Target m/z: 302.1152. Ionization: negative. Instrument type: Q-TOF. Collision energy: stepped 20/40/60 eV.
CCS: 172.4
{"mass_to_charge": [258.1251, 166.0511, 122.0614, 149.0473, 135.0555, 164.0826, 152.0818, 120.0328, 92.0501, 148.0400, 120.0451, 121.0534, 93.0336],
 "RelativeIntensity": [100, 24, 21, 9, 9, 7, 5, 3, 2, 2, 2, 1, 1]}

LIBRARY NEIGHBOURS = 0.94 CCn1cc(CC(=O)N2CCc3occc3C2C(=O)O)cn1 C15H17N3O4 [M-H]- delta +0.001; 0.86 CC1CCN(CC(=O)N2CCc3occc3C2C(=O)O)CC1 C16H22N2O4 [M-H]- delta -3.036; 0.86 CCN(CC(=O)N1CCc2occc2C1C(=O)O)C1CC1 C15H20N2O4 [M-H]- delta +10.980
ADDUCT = [M-H]-
CANDIDATE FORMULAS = C7H19ClFN7O3 (+0.9 ppm), C9H23Cl2N5O2 (-1.3 ppm), C15H17N3O4 (+1.9 ppm), C10H23FNO6P (-7.3 ppm); 37 CHNOPSFCl formulas within 10 ppm
FORMULA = C15H17N3O4
FRAGMENTS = 258.1251 C14H16N3O2-, 166.0511 C8H8NO3-, 122.0614 C7H8NO-
NEUTRAL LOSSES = CO2 (carbon dioxide) to 258.1251
SMILES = Cc1nn(C)cc1CC(=O)N1CCc2occc2C1C(=O)O
